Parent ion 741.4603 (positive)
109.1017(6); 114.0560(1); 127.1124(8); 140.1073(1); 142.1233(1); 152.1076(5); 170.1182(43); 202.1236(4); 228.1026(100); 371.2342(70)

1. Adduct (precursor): [2M+H]+
2. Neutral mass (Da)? 370.2256
3. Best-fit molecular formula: C22H30N2O3
4. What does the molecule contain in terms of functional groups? amide, alcohol, methoxy, benzene ring, indole, pyrrolidine
5. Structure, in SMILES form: CCCC1(CO)CCN(C(=O)c2c(C)n(C3CC3)c3ccc(OC)cc23)C1
6. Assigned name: [1-(1-cyclopropyl-5-methoxy-2-methyl-1H-indole-3-carbonyl)-3-propylpyrrolidin-3-yl]methanol
7. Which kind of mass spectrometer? Bruker timsTOF Pro 2
8. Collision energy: 60 eV
9. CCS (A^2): 267.5
